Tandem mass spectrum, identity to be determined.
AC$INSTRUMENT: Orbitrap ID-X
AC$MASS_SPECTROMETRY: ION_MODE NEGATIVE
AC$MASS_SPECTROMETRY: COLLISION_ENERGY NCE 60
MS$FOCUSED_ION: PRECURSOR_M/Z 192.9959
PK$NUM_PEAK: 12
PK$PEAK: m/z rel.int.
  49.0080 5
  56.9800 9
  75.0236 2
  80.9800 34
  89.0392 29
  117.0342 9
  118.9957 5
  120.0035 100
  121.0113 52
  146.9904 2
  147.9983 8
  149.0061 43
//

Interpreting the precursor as [M-H]- gives M = 192.9959 + 1.0073, i.e. 194.0032 Da.
Formula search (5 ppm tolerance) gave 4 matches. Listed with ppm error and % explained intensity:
C4H7ClN4OS +1.4 ppm, 16%
C7H8F2S2 -1.9 ppm, 77%
C6H4F2O5 +2.6 ppm, 2%
C9H6O3S -3.0 ppm, 100%
m/z 149.0061: C8H5OS- (C9H6O3S); unassigned (C7H8F2S2).
Fragment-based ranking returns C9H6O3S; error = -3.0 ppm, RDBE = 7.
Main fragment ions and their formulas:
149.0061 C8H5OS-, loss of carbon dioxide (CO2)
147.9983 C8H4OS-, loss of CHO2
121.0113 C7H5S-, loss of C2O3
120.0035 C7H4S-, loss of C2HO3
118.9957 C7H3S-, loss of C2H2O3
Bond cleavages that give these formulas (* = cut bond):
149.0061 *c1cc(O)c2ccsc2c1
147.9983 *c1cc(O)c2ccsc2c1
Conclusion: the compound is O=C(O)c1cc(O)c2ccsc2c1, formula C9H6O3S.
